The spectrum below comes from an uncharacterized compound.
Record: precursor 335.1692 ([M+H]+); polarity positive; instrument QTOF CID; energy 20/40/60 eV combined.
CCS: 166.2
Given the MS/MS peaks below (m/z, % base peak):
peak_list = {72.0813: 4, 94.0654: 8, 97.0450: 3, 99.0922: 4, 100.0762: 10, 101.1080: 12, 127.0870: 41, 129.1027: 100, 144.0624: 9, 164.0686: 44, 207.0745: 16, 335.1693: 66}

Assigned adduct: [M+H]+. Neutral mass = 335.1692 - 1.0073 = 334.1619 Da.
37 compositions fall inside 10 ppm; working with C14H21F3N4O2 (+0.8 ppm; RDBE 5).
MS2 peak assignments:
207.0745 C8H10F3N2O+, loss of C6H12N2O
164.0686 C7H9F3N+, loss of C7H13N3O2
144.0624 C7H8F2N+, loss of C7H14FN3O2
129.1027 C6H13N2O+, loss of C8H9F3N2O
127.0870 C6H11N2O+, loss of C8H11F3N2O
101.1080 C5H13N2+, loss of C9H9F3N2O2
100.0762 C5H10NO+, loss of C9H12F3N3O
99.0922 C5H11N2+, loss of C9H11F3N2O2
94.0654 C6H8N+, loss of C8H14F3N3O2
All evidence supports C14H21F3N4O2 with the connectivity CCN1CCN(C(=O)NCC23CNCC2(C(F)(F)F)C3)CC1=O.
